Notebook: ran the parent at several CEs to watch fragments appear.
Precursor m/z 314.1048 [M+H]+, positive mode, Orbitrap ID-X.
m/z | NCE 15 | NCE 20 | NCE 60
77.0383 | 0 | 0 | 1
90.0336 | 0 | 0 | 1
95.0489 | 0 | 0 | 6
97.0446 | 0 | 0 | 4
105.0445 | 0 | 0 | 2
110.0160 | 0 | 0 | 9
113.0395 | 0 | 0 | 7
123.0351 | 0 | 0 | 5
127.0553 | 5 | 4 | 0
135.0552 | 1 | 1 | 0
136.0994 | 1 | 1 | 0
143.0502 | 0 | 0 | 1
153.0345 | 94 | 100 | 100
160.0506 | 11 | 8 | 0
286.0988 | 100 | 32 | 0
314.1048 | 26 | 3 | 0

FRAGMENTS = 153.0345 C8H6FO2+
FORMULA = C15H12FN5O2
SMILES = COc1ccc(C(=O)Nc2cccc(-c3nn[nH]n3)c2)c(F)c1
